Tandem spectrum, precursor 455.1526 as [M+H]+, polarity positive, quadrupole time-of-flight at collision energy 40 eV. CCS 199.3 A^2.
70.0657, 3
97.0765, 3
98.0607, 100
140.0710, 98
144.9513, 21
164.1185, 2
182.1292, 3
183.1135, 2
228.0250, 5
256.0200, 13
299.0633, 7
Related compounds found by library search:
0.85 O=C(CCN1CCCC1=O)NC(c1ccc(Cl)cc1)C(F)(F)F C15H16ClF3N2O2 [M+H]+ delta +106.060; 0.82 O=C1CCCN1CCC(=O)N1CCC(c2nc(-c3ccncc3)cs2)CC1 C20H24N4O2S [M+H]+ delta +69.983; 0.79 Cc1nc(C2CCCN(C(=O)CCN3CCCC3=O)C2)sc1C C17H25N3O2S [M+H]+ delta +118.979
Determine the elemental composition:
C20H27ClN4O4S
Annotated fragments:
144.9513 C5H2ClOS+; 140.0710 C7H10NO2+; 98.0607 C5H8NO+
Structure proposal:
O=C(CCN1CCCC1=O)NCCNC(=O)C1CCCN(C(=O)c2cc(Cl)cs2)C1
Compound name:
N-(2-{[1-(4-chlorothiophene-2-carbonyl)piperidin-3-yl]formamido}ethyl)-3-(2-oxopyrrolidin-1-yl)propanamide
